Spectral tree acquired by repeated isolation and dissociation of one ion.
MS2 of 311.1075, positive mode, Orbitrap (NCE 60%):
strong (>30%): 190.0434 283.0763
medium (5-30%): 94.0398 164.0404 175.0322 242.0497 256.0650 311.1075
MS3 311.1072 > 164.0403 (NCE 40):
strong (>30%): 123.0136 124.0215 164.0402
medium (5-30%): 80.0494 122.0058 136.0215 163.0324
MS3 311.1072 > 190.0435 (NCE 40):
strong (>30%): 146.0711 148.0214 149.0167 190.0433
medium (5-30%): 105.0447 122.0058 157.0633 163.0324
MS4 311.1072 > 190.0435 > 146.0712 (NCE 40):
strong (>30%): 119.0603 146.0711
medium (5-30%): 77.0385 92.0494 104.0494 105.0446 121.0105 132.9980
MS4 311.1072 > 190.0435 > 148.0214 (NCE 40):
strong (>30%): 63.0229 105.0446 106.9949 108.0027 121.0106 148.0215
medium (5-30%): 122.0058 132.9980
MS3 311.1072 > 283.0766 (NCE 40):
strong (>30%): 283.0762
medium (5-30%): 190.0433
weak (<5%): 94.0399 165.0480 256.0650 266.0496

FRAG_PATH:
C15H15N6S+ -(C7H7N4)-> C8H8N2S+
C15H15N6S+ -(C2H4)-> C13H11N6S+
Which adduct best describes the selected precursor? [M+H]+. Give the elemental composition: C15H14N6S. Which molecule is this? 9-ethyl-N-(2-methyl-1,3-benzothiazol-5-yl)-9H-purin-6-amine. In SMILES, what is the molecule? c1(C)nc2cc(Nc3ncnc4c3ncn4CC)ccc2s1.
